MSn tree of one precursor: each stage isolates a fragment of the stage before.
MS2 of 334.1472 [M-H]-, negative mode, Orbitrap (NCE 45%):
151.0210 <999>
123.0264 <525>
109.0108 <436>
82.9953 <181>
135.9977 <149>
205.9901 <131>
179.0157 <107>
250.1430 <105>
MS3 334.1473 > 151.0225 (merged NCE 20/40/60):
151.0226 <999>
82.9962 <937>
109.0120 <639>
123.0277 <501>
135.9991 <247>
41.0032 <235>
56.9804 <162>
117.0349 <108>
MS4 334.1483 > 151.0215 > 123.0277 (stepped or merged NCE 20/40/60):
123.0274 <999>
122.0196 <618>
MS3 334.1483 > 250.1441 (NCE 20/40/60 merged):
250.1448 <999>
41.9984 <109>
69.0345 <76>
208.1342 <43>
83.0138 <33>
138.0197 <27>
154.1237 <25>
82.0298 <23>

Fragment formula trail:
C18H24NO3S- -(C10H17NO2)-> C8H7OS- -(CO)-> C7H7S-
C18H24NO3S- -(C4H4S)-> C14H20NO3-
Formula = C18H25NO3S
Smiles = CCCCC(CC)CN1C(=O)C(O)=C(C(C)=O)C1c1cccs1
